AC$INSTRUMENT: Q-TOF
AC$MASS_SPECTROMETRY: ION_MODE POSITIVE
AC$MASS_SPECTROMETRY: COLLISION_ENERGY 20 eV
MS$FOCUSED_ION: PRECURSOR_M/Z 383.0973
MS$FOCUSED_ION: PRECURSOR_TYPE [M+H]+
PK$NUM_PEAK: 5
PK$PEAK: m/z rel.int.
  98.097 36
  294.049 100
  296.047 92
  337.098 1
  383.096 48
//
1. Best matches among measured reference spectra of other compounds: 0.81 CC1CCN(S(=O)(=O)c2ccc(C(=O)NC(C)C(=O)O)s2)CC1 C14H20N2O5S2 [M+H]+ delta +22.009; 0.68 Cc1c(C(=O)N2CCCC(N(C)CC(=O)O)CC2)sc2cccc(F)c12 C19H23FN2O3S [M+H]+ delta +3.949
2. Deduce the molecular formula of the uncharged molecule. C17H23BrN2O3
3. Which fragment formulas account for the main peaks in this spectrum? 294.049 C14H17BrNO+, 98.097 C6H12N+
4. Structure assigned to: 2-({1-[2-(2-bromophenyl)acetyl]azepan-4-yl}(methyl)amino)acetic acid
5. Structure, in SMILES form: c1cccc(Br)c1CC(=O)N1CCCC(N(C)CC(=O)O)CC1
